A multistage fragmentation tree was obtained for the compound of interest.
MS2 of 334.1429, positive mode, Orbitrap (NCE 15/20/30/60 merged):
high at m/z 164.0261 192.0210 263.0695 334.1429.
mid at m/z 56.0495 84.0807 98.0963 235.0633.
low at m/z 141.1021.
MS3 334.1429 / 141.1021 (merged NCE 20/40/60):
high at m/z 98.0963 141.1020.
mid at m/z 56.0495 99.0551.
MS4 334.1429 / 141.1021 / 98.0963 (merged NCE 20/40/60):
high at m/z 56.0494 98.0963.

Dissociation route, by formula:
C16H21ClN5O+, minus C9H8ClN3 gives C7H13N2O+, minus CHNO gives C6H12N+
ADDUCT	[M+H]+
FORMULA	C16H20ClN5O
SMILES	Cc1c(C(=O)NCCN2CCCC2)nnn1-c1cccc(Cl)c1
